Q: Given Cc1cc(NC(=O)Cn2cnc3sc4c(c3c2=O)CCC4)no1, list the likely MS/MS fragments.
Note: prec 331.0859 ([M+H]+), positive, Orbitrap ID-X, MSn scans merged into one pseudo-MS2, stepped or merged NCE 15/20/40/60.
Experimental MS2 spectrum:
strong (>30%): 175.0324 205.0431 233.0381
medium (5-30%): 104.0494 122.0058 148.0215 177.0480 223.0538
